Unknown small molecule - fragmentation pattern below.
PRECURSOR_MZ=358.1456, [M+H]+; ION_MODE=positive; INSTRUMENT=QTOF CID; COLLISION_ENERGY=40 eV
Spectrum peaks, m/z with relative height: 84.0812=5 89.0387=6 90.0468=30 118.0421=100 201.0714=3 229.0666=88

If [M+H]+ is correct, the neutral compound is 358.1456 - 1.0073 = 357.1383 Da.
Mass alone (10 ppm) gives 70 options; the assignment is C20H20FNO4, error +1.9 ppm, RDBE 11.
Top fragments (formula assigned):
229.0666 C14H10FO2+, loss of C6H11NO2
201.0714 C13H10FO+, loss of C7H11NO3
90.0468 C7H6+, loss of C13H15FNO4
89.0387 C7H5+, loss of C13H16FNO4
84.0812 C5H10N+, loss of C15H11FO4; tetrahydropyridinium (piperidine type)
Record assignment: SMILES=O=C(O)C1CCCCN1C(=O)c1cccc(COc2cccc(F)c2)c1; formula=C20H20FNO4
